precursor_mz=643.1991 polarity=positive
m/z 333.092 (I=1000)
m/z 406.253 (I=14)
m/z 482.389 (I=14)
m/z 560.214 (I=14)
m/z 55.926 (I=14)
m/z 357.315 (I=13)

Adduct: [2M+Na]+
What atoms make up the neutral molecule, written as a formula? C14H13F3N4O
MS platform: Bruker timsTOF Pro 2
CE: stepped 20/40/60 eV
CCS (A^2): 224.9
